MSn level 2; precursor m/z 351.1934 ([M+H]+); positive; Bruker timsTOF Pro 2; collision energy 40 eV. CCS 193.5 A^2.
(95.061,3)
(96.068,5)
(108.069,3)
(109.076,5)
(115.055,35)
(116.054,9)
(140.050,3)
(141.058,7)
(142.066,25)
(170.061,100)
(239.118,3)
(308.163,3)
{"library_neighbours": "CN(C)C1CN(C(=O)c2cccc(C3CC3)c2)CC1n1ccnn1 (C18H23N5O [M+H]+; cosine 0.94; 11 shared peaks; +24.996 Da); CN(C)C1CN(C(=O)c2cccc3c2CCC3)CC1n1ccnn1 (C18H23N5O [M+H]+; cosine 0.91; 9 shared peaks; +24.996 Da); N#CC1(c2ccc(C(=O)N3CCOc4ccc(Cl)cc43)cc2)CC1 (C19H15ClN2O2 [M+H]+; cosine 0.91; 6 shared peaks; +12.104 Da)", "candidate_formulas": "C19H22N6O (+1.8 ppm), C18H35ClS2 (-2.1 ppm), C21H28F2S (-5.3 ppm), C17H32Cl2N2O (-8.7 ppm), C19H27FN2OS (+9.5 ppm); 43 CHNOPSFCl formulas within 10 ppm", "formula": "C19H22N6O", "fragments": "170.061 C11H8NO+, 142.066 C10H8N+, 115.055 C9H7+", "rdbe": "12", "smiles": "CN(C)C1CN(C(=O)c2ccc(C3(C#N)CC3)cc2)CC1n1ccnn1"}
